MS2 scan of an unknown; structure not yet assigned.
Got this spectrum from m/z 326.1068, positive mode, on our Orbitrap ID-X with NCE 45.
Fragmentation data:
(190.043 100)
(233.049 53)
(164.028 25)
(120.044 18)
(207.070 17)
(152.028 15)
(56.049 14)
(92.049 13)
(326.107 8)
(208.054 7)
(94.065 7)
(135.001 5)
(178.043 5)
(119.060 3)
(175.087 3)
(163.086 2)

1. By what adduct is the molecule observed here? [M+H]+
2. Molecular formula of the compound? C16H15N5OS
3. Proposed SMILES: O=C(Cc1cccnc1)NC1CN(c2ncnc3ccsc23)C1
